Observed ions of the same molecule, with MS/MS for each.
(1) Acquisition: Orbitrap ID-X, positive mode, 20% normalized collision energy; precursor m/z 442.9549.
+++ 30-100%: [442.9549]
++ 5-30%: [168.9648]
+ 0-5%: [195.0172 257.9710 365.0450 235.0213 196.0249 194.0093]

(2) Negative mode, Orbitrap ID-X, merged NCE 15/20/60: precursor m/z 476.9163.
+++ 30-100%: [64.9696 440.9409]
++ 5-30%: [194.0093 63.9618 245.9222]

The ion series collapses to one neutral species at 441.9476 from 442.9549 as [M+H]+; 441.9469 from 476.9163 as [M+Cl]-.
formula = C16H15BrN2O2S3
fragments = from the [M+Cl]- precursor, 440.9409 C16H14BrN2O2S3-, 245.9222 C7H5BrNO2S-, 63.9618 O2S-
smiles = Cc1nc(-c2cc(S(=O)(=O)NCc3ccc(Br)cc3)c(C)s2)cs1
